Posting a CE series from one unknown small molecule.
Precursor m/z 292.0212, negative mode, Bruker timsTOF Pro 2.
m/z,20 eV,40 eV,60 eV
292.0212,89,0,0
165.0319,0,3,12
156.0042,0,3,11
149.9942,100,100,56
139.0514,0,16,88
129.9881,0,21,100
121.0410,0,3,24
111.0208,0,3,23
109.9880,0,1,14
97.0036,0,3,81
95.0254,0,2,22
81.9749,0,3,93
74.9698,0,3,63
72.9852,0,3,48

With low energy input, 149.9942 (C3H2F2N3S-) is the prominent product ion; with high energy input, 129.9881 (C3HFN3S-) is.
1. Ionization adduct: [M-H]-
2. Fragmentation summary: 156.0042 C5H3FN3S-; 149.9942 C3H2F2N3S-; 129.9881 C3HFN3S-
3. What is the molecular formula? C9H9F2N3O4S
4. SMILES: O=C(O)C1CCC(C(=O)Nc2nnc(C(F)F)s2)O1
